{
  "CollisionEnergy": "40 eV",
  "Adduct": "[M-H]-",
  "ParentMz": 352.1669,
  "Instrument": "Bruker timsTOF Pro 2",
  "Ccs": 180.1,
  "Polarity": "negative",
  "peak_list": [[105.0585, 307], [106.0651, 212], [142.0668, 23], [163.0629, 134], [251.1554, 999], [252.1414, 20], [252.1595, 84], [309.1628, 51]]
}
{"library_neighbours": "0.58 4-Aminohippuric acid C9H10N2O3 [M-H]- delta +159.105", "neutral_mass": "353.1739", "formula": "C20H23N3O3", "fragments": "309.1628 C19H21N2O2-, 251.1554 C17H19N2-, 106.0651 C7H8N-, 105.0585 C7H7N-", "neutral_losses": "CHNO (isocyanic acid) to 309.1628", "smiles": "CC1CC(C(N)=O)c2ccccc2N1Cc1cccc(OCC(N)=O)c1"}
